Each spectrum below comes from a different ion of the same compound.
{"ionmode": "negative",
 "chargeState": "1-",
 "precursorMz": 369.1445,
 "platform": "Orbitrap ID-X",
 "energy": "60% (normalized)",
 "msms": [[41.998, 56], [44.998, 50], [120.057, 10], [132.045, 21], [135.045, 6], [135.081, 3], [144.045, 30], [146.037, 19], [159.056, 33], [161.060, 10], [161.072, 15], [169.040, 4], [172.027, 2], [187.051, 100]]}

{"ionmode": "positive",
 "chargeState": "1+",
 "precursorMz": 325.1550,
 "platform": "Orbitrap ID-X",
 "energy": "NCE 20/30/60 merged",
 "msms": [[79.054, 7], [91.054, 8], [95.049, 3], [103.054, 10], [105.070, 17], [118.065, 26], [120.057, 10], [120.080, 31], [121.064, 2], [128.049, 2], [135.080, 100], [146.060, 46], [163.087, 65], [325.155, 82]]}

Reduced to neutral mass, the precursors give 324.1463 from 369.1445 as [M+HCOO]-, 324.1477 from 325.1550 as [M+H]+.
{"formula": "C19H20N2O3", "fragments": "from the [M+H]+ precursor, 163.087 C9H11N2O+; 146.060 C9H8NO+; 135.080 C9H11O+; 120.080 C8H10N+; 118.065 C8H8N+", "smiles": "COc1cc(CC(=O)Nc2cccc3c2CCNC3=O)ccc1C"}
